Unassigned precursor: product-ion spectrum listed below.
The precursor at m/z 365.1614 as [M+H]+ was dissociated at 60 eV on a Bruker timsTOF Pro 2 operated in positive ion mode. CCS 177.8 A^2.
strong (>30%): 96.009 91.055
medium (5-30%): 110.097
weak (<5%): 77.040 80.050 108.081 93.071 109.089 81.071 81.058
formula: C20H20N4O3
smiles: O=C(c1cocn1)N1CC2CCCC2(c2nc(Cc3ccccc3)no2)C1
